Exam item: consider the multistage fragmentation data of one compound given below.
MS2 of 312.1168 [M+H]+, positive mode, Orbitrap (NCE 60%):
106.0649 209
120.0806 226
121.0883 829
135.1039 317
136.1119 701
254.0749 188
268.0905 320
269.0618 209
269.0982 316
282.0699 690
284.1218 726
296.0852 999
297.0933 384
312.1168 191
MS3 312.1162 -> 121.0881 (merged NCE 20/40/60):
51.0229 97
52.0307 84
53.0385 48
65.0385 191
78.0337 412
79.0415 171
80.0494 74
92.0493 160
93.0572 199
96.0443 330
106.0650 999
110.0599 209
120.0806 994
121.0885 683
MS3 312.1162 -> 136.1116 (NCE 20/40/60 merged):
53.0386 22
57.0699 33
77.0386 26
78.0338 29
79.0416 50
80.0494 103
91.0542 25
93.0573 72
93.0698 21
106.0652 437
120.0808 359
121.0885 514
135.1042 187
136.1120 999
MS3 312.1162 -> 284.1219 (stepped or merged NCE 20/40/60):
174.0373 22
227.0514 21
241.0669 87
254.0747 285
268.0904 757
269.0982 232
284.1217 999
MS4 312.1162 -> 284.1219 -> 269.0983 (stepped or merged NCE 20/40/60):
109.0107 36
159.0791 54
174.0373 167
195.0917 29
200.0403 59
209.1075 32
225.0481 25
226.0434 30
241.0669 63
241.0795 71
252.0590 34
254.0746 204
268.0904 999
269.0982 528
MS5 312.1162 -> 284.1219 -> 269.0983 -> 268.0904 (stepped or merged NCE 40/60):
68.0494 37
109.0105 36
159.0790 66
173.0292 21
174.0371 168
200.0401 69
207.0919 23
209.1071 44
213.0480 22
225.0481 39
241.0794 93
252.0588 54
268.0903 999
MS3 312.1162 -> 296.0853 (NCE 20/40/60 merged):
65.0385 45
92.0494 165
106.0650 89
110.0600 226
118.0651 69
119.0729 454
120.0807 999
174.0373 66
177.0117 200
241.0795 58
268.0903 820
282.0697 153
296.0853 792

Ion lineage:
C17H18N3OS+ -(C9H7N2OS)-> C8H11N+
C17H18N3OS+ -(C8H4N2OS)-> C9H14N+
C17H18N3OS+ -(CO)-> C16H18N3S+ -(CH3)-> C15H15N3S+ -(H)-> C15H14N3S+
C17H18N3OS+ -(CH4)-> C16H14N3OS+
1. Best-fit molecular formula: C17H17N3OS
2. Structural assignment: c1ccc2nc(NC(=O)c3ccnc(C(C)(C)C)c3)sc2c1
